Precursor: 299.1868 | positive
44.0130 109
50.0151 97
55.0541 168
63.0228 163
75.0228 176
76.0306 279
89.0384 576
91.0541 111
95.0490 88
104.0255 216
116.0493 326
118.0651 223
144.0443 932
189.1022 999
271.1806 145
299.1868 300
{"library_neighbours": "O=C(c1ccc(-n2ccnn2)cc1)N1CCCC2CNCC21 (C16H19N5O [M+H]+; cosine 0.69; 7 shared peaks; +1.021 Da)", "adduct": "[M+H]+", "candidate_formulas": "C9H24ClFN8 (-0.4 ppm), C17H22N4O (+0.5 ppm), C13H27FO6 (+1.2 ppm), C17H30S2 (+2.1 ppm), C9H26N6O3S (+2.7 ppm); 7 CHNOPSFCl formulas within 5 ppm", "formula": "C17H22N4O", "smiles": "CCN(C(=O)c1ccc(-n2ccnn2)cc1)C1CCCCC1", "instrument": "Orbitrap ID-X, MSn scans merged into one pseudo-MS2", "collision_energy": "stepped or merged NCE 20/30/40/60"}
